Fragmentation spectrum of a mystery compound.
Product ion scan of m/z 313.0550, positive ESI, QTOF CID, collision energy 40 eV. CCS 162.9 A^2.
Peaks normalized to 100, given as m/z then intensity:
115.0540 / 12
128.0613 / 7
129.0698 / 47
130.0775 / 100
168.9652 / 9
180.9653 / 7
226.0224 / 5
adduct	[M+H]+
neutral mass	312.0473
precursor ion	C13H18BrN2O2+
fragments	226.0224 C10H13BrN+; 180.9653 C8H6Br+; 168.9652 C7H6Br+; 130.0775 C10H10+; 129.0698 C10H9+; 128.0613 C10H8+; 115.0540 C9H7+
formula	C13H17BrN2O2
groups	amide, alcohol, primary amine, benzene ring, aryl bromide
smiles	NC(CO)C(=O)NCC1(c2ccccc2Br)CC1
